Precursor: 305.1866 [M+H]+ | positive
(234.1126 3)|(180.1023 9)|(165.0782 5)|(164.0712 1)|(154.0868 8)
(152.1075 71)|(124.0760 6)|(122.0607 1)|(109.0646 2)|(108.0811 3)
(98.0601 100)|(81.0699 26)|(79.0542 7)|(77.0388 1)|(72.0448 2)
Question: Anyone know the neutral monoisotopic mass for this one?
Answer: 304.1787
Question: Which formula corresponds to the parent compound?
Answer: C17H24N2O3
Question: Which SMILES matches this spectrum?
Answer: COc1cc(NCCNC(=O)C2CC=CCC2)cc(OC)c1
Question: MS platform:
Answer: Bruker timsTOF Pro 2
Question: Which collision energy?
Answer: 40 eV
Question: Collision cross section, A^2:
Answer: 178.4
